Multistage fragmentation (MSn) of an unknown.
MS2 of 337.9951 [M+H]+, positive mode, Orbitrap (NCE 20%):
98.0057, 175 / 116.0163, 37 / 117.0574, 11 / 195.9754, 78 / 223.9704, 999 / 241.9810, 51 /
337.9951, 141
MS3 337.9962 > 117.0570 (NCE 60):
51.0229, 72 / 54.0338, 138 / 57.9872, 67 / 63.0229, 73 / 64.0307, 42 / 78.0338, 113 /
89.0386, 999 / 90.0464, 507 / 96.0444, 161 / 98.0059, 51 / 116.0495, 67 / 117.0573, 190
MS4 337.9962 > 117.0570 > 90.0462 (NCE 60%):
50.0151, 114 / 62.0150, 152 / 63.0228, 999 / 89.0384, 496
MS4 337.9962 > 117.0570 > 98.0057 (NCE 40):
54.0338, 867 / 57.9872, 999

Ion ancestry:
C13H13BrN3OS+ -(C5H6BrN2OS)-> C8H7N+ -(CHN)-> C7H6+
Formula	C13H12BrN3OS
Smiles	O=C(NCc1nccs1)c1cc(Br)cnc1C1CC1
